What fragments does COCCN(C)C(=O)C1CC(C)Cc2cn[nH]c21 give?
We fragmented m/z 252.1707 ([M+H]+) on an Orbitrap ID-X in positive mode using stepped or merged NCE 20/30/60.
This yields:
"m/z (Th)","relative abundance"
"135.0915","100"
"90.0912","80"
"58.0649","36"
"252.1708","26"
"220.1447","16"
"108.0805","16"
"81.0444","8"
"93.0570","5"
"94.0648","5"
"95.0726","5"
"107.0601","4"
"91.0539","4"
"118.0648","4"
"120.0678","3"
"80.0492","3"
"163.0866","3"
